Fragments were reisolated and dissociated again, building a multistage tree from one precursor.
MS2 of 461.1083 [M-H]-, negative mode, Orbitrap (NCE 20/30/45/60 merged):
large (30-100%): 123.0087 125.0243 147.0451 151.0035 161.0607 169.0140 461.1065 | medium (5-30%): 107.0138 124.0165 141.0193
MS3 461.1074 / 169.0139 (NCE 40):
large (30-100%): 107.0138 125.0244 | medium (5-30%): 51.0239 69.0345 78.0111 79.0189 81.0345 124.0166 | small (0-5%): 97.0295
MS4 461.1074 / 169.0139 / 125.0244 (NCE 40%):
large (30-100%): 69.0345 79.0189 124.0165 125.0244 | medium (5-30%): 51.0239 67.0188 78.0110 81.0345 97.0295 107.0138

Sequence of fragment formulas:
C22H21O11-, minus C15H16O6 gives C7H5O5-, minus CO2 gives C6H5O3-
formula	C22H22O11
class	Phenylpropanoids and polyketides > Tannins
smiles	O=C(C=Cc1ccccc1)OCC1OC(OC(=O)c2cc(O)c(O)c(O)c2)C(O)C(O)C1O
name	1-O-Galloyl-6-O-cinnamoylglucose
